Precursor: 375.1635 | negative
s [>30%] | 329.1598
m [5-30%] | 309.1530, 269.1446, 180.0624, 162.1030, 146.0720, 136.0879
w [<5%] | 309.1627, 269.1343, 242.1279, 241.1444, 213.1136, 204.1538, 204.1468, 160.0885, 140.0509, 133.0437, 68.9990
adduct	[M+HCOO]-
formula	C15H21F3N4O
smiles	Cc1nc(C)c(C)c(N2CCCC(C(=O)NCC(F)(F)F)C2)n1
instrument	Bruker timsTOF Pro 2
collision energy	stepped 20/40/60 eV
ccs	186.5
